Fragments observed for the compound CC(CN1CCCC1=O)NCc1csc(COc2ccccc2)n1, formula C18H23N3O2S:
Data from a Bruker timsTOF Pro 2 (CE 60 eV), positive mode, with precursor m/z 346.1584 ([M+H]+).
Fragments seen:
{"msms": [[69.034, 41], [77.038, 69], [79.054, 22], [98.097, 28], [107.050, 42], [110.006, 35], [111.014, 38], [126.092, 100]]}
CCS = 184.4
